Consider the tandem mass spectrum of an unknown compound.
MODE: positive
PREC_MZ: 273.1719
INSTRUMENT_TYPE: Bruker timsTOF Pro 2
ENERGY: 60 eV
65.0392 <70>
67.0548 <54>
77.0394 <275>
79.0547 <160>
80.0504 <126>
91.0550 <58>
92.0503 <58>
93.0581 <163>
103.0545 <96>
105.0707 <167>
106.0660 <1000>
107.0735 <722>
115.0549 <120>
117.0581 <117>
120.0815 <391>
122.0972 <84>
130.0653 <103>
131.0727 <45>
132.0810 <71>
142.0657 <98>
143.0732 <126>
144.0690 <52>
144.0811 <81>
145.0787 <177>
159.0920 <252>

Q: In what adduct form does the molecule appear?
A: [M+H]+
Q: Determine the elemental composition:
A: C15H20N4O
Q: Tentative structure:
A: c1c(CNc2c(C)cccc2C)nnn1C1CCOC1
Q: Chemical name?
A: 2,6-dimethyl-N-{[1-(oxolan-3-yl)-1H-1,2,3-triazol-4-yl]methyl}aniline
